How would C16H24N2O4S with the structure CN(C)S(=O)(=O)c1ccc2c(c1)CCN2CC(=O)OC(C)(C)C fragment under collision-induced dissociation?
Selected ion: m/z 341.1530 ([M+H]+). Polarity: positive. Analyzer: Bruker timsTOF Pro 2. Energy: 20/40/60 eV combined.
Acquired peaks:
119.073 43
130.066 67
131.073 999
147.069 215
176.071 591
192.066 711
232.134 422
240.033 134
248.129 130
296.096 383
